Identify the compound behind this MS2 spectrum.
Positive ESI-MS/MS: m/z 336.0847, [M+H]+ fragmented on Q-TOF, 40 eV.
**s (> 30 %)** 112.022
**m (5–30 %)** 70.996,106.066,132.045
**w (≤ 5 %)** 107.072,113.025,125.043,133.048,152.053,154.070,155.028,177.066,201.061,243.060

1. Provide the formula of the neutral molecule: C15H17N3O2S2
2. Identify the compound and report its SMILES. CSCc1ccc(NC(=O)C(=O)NCc2csc(C)n2)cc1
